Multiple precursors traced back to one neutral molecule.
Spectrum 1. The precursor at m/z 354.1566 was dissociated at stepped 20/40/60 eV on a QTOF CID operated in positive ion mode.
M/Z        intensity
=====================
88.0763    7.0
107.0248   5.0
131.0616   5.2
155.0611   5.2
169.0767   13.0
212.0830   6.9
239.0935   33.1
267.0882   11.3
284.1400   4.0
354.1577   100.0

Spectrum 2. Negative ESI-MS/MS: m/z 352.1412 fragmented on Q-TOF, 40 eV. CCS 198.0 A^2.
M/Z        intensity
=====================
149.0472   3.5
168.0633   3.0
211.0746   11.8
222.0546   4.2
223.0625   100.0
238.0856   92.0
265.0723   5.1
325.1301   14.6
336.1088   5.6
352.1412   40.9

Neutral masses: 353.1493 from 354.1566 as [M+H]+, 353.1485 from 352.1412 as [M-H]-.
Best-fit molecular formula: C18H19N5O3
Major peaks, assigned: from the [M+H]+ precursor, 267.0882 C14H11N4O2+, 239.0935 C13H11N4O+, 169.0767 C11H9N2+, 155.0611 C10H7N2+, 88.0763 C4H10NO+
Predicted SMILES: Cc1noc2ncnc(Nc3ccc(CC(=O)N4CCOCC4)cc3)c12
